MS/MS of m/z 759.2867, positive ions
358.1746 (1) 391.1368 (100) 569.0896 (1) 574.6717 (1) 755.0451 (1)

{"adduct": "[2M+Na]+", "neutral_mass": "368.1485", "formula": "C19H20N4O4", "rdbe": "12", "instrument": "Bruker timsTOF Pro 2", "collision_energy": "40 eV", "ccs": "265.3"}
